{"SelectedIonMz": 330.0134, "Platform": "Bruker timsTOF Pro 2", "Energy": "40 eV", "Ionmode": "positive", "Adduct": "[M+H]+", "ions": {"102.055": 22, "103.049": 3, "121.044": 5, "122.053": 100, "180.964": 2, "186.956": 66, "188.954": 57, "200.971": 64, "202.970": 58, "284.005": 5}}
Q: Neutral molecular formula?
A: C13H13BrFNO3
Q: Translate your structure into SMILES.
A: O=C(CCc1ccc(Br)cc1F)NC1(C(=O)O)CC1
